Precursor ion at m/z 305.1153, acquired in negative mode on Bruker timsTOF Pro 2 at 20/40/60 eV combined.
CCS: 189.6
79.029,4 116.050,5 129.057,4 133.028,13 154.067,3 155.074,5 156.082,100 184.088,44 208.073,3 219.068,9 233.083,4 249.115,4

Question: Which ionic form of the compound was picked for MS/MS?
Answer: [M-H]-
Question: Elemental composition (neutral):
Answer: C16H14N6O
Question: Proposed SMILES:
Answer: O=C(Nc1cncnc1)c1nnn(-c2ccccc2)c1C1CC1
Question: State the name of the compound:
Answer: 5-cyclopropyl-1-phenyl-N-(pyrimidin-5-yl)-1H-1,2,3-triazole-4-carboxamide
